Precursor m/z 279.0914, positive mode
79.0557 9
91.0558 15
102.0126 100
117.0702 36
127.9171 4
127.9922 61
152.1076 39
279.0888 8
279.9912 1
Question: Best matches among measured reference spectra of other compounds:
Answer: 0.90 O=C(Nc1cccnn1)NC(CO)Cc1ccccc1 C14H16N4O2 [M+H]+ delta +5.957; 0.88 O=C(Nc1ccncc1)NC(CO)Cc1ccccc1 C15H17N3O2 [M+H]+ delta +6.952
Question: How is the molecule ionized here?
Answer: [M+H]+
Question: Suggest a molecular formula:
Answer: C12H14N4O2S
Question: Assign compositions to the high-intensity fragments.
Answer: 152.1076 C9H14NO+; 127.9922 C3H2N3OS+; 102.0126 C2H4N3S+
Question: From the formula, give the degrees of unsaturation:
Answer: 8
Question: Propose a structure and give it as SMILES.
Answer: O=C(Nc1cnns1)NC(CO)Cc1ccccc1
Question: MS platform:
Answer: Bruker timsTOF Pro 2
Question: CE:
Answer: stepped 20/40/60 eV
Question: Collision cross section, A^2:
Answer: 229.4
